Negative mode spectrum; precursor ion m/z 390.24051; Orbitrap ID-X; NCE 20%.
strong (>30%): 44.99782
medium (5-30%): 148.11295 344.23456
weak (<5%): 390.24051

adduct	[M+HCOO]-
candidate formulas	C20H31N3O2 (+2.0 ppm), C18H36NO3P (-2.8 ppm), C15H32ClN7 (+4.4 ppm); 7 CHNOPSFCl formulas within 5 ppm
formula	C20H31N3O2
smiles	CC(C)(C)c1ccc(NC(=O)NCC2(N3CCOCC3)CCC2)cc1
